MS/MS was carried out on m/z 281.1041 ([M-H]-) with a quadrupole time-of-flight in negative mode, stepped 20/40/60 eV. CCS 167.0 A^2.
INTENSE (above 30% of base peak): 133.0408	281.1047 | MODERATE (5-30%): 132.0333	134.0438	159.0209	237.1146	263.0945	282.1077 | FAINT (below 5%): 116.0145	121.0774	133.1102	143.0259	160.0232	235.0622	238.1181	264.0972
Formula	C15H14N4O2
Smiles	N#Cc1ccc(O)c(NC(=O)c2[nH]nc3c2CCCC3)c1
